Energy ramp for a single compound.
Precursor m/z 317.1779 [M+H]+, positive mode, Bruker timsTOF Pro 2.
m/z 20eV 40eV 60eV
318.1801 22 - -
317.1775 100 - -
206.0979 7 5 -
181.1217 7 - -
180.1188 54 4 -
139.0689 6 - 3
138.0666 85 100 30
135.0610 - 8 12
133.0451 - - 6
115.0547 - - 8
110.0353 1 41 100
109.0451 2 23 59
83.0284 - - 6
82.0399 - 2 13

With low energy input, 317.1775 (C17H22FN4O+) is the prominent product ion; with high energy input, 110.0353 (C4H4N3O+) is.
Major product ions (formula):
180.1188 C11H15FN+, 138.0666 C6H8N3O+, 135.0610 C9H8F+, 110.0353 C4H4N3O+, 109.0451 C7H6F+, 82.0399 C3H4N3+
What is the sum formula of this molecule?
C17H21FN4O
Propose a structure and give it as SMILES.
CCn1cc(NC(=O)N2CCCC2Cc2ccc(F)cc2)cn1
